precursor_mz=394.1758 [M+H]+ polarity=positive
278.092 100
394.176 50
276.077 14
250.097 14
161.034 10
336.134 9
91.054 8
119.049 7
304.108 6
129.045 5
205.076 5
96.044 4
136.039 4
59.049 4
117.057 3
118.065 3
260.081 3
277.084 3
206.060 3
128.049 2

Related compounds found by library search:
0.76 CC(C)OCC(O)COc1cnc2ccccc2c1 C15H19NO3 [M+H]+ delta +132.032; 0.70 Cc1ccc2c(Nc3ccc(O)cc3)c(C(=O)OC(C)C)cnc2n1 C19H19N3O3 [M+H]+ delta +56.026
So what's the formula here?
C22H23N3O4
What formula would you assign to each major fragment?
278.092 C16H12N3O2+, 276.077 C16H10N3O2+, 250.097 C15H12N3O+
Substructure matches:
methoxy, aniline nitrogen, benzene ring, pyrimidine, alkyne
In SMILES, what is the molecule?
C#Cc1cccc(Nc2ncnc3cc(OCCOC)c(OCCOC)cc23)c1
Identified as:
Erlotinib
Instrument:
Orbitrap ID-X, MSn scans merged into one pseudo-MS2
Collision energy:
stepped or merged NCE 20/40/45/60
